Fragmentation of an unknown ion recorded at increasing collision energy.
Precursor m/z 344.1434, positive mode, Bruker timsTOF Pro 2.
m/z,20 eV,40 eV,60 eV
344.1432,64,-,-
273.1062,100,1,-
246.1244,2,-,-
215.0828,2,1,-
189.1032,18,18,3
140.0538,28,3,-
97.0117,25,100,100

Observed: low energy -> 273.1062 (C15H17N2OS+) base peak; high energy -> 97.0117 (C5H5S+) base peak.
Question: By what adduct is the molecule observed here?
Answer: [M+H]+
Question: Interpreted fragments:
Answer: 273.1062 C15H17N2OS+, 189.1032 C11H13N2O+, 140.0538 C7H10NS+, 97.0117 C5H5S+
Question: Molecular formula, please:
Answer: C18H21N3O2S
Question: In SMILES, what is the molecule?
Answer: CN(CC(=O)Nc1cccc(N2CCCC2=O)c1)Cc1ccsc1
Question: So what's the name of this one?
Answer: 2-{methyl[(thiophen-3-yl)methyl]amino}-N-[3-(2-oxopyrrolidin-1-yl)phenyl]acetamide
